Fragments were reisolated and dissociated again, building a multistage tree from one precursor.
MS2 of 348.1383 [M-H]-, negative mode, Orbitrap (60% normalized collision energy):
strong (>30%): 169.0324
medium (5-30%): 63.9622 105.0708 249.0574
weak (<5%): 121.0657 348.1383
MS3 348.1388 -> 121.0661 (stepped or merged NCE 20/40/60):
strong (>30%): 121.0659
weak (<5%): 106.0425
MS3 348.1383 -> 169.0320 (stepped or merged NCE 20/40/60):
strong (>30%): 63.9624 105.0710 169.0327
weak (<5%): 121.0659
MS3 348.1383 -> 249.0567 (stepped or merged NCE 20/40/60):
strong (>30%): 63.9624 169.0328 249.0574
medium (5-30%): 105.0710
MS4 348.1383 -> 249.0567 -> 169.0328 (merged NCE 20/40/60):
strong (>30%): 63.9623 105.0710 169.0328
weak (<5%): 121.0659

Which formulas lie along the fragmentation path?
C17H22N3O3S- -(C9H13N3O)-> C8H9O2S-
formula: C17H23N3O3S
smiles: Cc1ccc(C)c(S(=O)(=O)Nc2cnn(CC3CCOCC3)c2)c1
